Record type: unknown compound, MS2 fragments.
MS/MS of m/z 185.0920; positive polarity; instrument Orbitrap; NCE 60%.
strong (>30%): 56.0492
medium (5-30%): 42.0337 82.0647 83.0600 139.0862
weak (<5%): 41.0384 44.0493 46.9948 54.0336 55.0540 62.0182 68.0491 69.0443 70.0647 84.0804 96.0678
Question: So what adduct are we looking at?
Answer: [M+H]+
Question: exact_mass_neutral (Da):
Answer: 184.0848
Question: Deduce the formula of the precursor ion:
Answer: C8H13N2O3+
Question: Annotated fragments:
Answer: 139.0862 C7H11N2O+, 83.0600 C4H7N2+, 82.0647 C5H8N+, 56.0492 C3H6N+, 42.0337 C2H4N+
Question: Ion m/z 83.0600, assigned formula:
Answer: C4H7N2+
Question: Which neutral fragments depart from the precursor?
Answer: CH2O2 (formic acid (or H2O + CO)) to 139.0862
Question: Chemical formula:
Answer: C8H12N2O3
Question: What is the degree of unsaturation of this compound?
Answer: 4
Question: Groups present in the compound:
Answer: carboxylic acid, urea
Question: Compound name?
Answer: 2-(3-cyclopropyl-2-oxoimidazolidin-1-yl)acetic acid
Question: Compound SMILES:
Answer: O=C(O)CN1CCN(C2CC2)C1=O
